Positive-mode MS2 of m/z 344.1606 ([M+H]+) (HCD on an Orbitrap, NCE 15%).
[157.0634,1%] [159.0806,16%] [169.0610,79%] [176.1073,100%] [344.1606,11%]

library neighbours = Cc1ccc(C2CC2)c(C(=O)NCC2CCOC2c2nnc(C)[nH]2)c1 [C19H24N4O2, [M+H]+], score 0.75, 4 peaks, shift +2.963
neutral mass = 343.1532
formula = C18H21N3O4
fragments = 176.1073 C11H14NO+, 169.0610 C7H9N2O3+, 159.0806 C11H11O+
rdbe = 10
smiles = O=C(NCc1cn(CCO)c(=O)[nH]c1=O)c1ccc2c(c1)CCCC2
